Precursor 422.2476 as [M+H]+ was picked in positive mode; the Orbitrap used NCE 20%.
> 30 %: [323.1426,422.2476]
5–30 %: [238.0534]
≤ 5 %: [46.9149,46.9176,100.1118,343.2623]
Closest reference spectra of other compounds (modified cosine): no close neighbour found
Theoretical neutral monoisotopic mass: 421.2399
Assigned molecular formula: C22H35N3O3S
SMILES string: C(NC(=O)c1ccc2c(c1)CCCN2S(C)(=O)=O)C(C(C)C)N1CCC(C)CC1
